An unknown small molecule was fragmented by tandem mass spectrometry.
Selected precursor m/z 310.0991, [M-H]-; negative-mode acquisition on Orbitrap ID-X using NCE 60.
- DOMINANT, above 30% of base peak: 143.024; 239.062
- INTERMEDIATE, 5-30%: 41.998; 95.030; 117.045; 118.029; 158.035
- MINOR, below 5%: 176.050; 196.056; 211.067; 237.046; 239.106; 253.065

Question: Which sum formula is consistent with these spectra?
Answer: C17H14FN3O2
Question: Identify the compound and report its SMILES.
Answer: CCc1nnc(-c2ccc(NC(=O)c3ccc(F)cc3)cc2)o1
